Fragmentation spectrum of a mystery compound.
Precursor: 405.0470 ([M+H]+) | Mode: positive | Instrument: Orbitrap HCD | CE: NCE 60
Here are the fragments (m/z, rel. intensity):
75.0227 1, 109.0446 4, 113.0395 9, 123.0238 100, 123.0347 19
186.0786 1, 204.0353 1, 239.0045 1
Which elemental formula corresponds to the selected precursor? C19H15ClFN2O3S+. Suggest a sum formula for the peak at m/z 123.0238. C7H4FO+. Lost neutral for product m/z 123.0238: C12H11ClN2O2S. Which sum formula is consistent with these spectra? C19H14ClFN2O3S. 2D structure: COc1ccc(-n2ccnc(SCC(=O)c3ccc(F)cc3)c2=O)cc1Cl.
